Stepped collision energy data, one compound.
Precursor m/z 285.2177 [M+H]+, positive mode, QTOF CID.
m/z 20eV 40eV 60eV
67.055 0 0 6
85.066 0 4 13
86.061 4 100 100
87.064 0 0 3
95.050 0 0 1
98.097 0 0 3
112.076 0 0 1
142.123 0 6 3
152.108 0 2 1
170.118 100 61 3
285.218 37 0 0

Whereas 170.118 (C9H16NO2+) is the most intense fragment under gentle conditions, 86.061 (C4H8NO+) prevails under harsh ones.
{"fragments": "170.118 C9H16NO2+; 86.061 C4H8NO+; 85.066 C5H9O+", "formula": "C15H28N2O3", "smiles": "CN(CCN1CCOC(C)(C)C1)C(=O)C1(O)CCCC1"}
